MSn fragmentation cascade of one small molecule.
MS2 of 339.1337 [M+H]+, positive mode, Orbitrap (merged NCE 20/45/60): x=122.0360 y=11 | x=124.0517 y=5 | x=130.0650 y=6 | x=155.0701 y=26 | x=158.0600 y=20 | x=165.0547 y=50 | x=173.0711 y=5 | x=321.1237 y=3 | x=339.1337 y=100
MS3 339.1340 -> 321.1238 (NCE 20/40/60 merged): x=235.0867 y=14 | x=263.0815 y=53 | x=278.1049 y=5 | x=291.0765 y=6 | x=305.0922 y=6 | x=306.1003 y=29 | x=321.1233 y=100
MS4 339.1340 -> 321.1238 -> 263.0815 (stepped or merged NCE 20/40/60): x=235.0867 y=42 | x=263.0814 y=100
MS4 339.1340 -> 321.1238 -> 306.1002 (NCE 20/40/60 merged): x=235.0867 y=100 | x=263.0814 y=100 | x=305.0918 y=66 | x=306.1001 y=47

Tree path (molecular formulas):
C19H19N2O4+ -(H2O)-> C19H17N2O3+ -(C3H6O)-> C16H11N2O2+
C19H19N2O4+ -(H2O)-> C19H17N2O3+ -(CH3)-> C18H14N2O3+
FORMULA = C19H18N2O4
SMILES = COc1cc(OC)cc(C(=O)NCc2cncc(-c3ccco3)c2)c1
